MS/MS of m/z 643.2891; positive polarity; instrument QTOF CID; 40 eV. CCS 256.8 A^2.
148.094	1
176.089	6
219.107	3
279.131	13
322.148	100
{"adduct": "[2M+H]+", "formula": "C15H17F2N5O", "smiles": "C1N(C(=O)Cn2nnnc2-c2ccccc2)CC1(C)CC(F)F"}
